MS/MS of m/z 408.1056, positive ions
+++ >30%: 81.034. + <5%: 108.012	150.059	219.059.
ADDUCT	[M+H]+
CANDIDATE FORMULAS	C23H18FNO3S (-2.0 ppm), C18H21N3O4S2 (+2.4 ppm), C10H17F4N7O4S (-3.8 ppm), C16H23Cl2N3O5 (-7.7 ppm); 186 CHNOPSFCl formulas within 10 ppm
FORMULA	C18H21N3O4S2
SMILES	o1cccc1Cn1c(SCCCS(=O)(=O)N(C)C)nc2ccccc2c1=O
INSTRUMENT	Bruker timsTOF Pro 2
COLLISION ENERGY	40 eV
CCS	189.6
